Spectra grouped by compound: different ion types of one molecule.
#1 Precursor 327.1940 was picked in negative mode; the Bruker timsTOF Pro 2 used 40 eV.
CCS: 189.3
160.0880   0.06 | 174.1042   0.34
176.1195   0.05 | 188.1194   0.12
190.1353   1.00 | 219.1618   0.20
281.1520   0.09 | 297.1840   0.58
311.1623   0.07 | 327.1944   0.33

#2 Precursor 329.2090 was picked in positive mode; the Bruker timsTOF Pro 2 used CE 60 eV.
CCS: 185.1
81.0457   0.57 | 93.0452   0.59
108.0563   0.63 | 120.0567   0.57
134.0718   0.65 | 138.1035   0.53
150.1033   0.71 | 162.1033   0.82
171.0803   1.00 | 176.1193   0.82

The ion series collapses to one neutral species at 328.2013 from 327.1940 as [M-H]-; 328.2017 from 329.2090 as [M+H]+.
Question: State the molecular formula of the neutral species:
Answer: C17H24N6O
Question: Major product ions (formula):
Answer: from the [M+H]+ precursor, 176.1193 C10H14N3+; 162.1033 C9H12N3+; 150.1033 C8H12N3+; 134.0718 C7H8N3+; 108.0563 C5H6N3+
Question: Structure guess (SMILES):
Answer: CC(C)c1n[nH]c(C2CN(c3nccc(CO)n3)CC2C2CC2)n1
